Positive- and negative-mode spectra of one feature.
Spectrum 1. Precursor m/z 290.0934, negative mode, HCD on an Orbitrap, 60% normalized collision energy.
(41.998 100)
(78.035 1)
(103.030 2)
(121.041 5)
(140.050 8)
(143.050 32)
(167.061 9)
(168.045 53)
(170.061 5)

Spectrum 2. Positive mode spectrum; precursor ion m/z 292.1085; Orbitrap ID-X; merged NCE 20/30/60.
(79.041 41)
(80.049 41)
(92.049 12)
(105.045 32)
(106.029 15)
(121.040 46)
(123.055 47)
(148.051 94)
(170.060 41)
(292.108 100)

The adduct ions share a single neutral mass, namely 291.1007 from 290.0934 as [M-H]-; 291.1012 from 292.1085 as [M+H]+.
Molecular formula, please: C17H13N3O2. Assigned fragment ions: from the [M-H]- precursor, 168.045 C11H6NO-, 167.061 C11H7N2-, 143.050 C10H7O-, 140.050 C10H6N-, 41.998 CNO-. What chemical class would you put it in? Benzenoids > Naphthalenes > Naphthols and derivatives. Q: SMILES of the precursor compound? N(=Cc1c(O)ccc2ccccc12)NC(=O)c1ccncc1.
